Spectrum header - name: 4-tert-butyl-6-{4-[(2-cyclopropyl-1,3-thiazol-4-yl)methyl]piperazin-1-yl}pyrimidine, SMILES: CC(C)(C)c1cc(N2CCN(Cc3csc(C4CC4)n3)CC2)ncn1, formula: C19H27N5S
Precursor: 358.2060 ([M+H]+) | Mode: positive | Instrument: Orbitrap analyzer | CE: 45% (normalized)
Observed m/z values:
138.0369 | 999 [C7H8NS+]
178.1338 | 460 [C10H16N3+]
358.2067 | 239 [C19H28N5S+]
219.1608 | 58 [C12H19N4+]
70.9947 | 57
204.1495 | 40 [C12H18N3+]
315.1646 | 30 [C17H23N4S+]
163.1105 | 26 [C9H13N3+]
68.0491 | 26 [C4H6N+]
181.0795 | 22 [C9H13N2S+]
